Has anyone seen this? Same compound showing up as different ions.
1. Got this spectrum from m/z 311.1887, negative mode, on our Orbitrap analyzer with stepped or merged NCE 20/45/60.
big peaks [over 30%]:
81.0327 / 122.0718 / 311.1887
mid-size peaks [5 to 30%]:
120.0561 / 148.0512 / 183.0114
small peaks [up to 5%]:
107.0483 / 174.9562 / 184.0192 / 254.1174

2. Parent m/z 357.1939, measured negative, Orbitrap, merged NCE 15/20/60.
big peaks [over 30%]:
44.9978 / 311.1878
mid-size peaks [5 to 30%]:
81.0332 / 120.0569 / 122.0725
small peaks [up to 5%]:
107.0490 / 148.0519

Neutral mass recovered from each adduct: 312.1960 from 311.1887 as [M-H]-; 312.1957 from 357.1939 as [M+HCOO]-.
Question: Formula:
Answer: C18H24N4O
Question: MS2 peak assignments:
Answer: from the [M-H]- precursor, 148.0512 C7H6N3O-; 122.0718 C6H8N3-; 120.0561 C6H6N3-; 107.0483 C5H5N3-; 81.0327 C3H3N3-
Question: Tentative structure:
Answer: CC(C)CC(NC(=O)C1CCn2ncnc2C1)c1ccccc1
